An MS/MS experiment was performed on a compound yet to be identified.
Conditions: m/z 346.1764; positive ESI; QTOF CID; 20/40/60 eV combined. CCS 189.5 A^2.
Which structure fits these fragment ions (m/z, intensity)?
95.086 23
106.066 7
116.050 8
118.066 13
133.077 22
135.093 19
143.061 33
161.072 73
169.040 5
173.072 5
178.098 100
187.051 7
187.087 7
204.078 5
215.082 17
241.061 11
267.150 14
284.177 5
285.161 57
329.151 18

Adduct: [M+H]+
Neutral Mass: 345.1689
Precursor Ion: C18H24N3O4+
Fragments: 285.161 C17H21N2O2+, 178.098 C9H12N3O+, 161.072 C9H9N2O+, 143.061 C9H7N2+, 95.086 C7H11+
Formula: C18H23N3O4
Rdbe: 9
Groups: carboxylic acid; amide; urea; benzene ring
Smiles: NC(=O)N1CCc2ccc(NC(=O)C3(C(=O)O)CCCCCC3)cc21
